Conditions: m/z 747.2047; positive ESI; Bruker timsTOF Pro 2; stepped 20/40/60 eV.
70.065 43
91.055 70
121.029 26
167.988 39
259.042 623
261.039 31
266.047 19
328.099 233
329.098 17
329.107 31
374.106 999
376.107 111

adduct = [2M+H]+
formula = C19H19NO5S
diagnostic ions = 91.055 = benzyl/tropylium, 70.065 = pyrrolinium (proline/pyrrolidine immonium)
smiles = O=S(=O)(Cc1ccccc1)c1ccc(C(=O)N2CCCC2C(=O)O)cc1
